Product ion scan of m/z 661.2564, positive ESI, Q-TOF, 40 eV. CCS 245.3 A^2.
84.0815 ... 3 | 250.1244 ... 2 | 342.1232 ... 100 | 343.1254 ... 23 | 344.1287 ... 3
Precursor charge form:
[2M+Na]+
Anyone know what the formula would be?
C16H18FN3O3
What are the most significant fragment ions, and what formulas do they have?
84.0815 C5H10N+
Q: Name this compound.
2-(3-fluorophenoxy)-1-[2-(1,2,4-oxadiazol-3-yl)piperidin-1-yl]propan-1-one
Annotation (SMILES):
C(=O)(C(C)Oc1cccc(F)c1)N1CCCCC1c1ncon1
